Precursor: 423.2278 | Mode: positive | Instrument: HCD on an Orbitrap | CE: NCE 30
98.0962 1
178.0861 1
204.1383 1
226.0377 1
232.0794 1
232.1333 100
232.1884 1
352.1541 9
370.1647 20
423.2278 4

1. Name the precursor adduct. [M+H]+
2. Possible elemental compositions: C25H30N2O4 (-0.1 ppm), C25H36ClFS (-1.2 ppm), C21H37F2O2PS (-3.5 ppm); 50 CHNOPSFCl formulas within 5 ppm
3. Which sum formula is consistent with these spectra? C25H30N2O4
4. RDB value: 12
5. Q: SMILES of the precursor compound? O=C(COc1ccccc1)N1CCCC(COc2ccc(C(=O)N3CCCC3)cc2)C1
6. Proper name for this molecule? 2-PHENOXY-1-(3-{[4-(PYRROLIDINE-1-CARBONYL)PHENOXY]METHYL}PIPERIDIN-1-YL)ETHAN-1-ONE
